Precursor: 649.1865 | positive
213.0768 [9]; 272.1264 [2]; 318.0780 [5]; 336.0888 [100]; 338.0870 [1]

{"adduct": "[2M+Na]+", "formula": "C14H19NO5S", "precursor_ion": "C28H38N2NaO10S2+", "fragments": "336.0888 C14H19NNaO5S+; 318.0780 C14H17NNaO4S+", "smiles": "COCCS(=O)(=O)Nc1cc2c(cc1C(=O)O)CCCC2", "instrument": "Bruker timsTOF Pro 2", "collision_energy": "40 eV", "ccs": "252.2"}
